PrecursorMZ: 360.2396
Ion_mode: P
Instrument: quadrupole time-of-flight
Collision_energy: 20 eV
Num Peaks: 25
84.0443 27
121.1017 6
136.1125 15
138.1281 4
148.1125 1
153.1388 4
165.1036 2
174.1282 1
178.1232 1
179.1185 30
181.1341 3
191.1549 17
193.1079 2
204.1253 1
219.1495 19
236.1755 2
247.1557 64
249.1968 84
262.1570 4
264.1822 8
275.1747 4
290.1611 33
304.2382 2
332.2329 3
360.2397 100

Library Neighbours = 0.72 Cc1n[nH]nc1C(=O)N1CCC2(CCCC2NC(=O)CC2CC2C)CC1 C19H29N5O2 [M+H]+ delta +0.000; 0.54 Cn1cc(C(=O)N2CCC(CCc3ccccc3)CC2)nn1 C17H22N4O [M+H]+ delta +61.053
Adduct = [M+H]+
Neutral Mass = 359.2321
Formula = C19H29N5O2
Rdbe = 8
Groups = amide; piperidine
Smiles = Cc1n[nH]nc1C(=O)N1CCCC2C(NC(=O)CC3(C)CC3)C(C)(C)C21
